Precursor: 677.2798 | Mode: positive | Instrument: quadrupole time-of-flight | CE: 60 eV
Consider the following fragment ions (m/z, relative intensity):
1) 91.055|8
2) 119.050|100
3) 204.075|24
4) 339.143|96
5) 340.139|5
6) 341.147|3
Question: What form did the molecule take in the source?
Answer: [2M+H]+
Question: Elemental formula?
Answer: C16H17F3N4O
Question: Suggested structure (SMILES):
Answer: C1(C(F)(F)F)CCn2c(CNC(=O)c3cccc(C)c3)nnc2C1
